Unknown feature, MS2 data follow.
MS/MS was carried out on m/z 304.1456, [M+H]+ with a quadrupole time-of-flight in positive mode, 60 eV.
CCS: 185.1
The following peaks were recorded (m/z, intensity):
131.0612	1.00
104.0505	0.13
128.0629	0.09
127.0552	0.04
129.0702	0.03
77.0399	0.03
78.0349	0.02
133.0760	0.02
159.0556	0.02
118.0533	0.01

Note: [M+H]+ assumed; M = 304.1456 - 1.0073 = 303.1383 Da.
29 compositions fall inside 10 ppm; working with C19H17N3O (+3.8 ppm; RDBE 13).
Fragment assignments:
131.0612 C8H7N2+, loss of C11H11NO
129.0702 C10H9+, loss of C9H9N3O
128.0629 C10H8+, loss of C9H10N3O
127.0552 C10H7+, loss of C9H11N3O
Fragment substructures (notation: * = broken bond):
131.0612 *Cc1c[nH]c2ncccc12
129.0702 *C1C2Cc3ccccc3C12
128.0629 *C1C2Cc3ccccc3C12
127.0552 *C1C2Cc3ccccc3C12
The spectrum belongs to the C19H17N3O compound O=C(Cc1c[nH]c2ncccc12)NC1C2Cc3ccccc3C21.
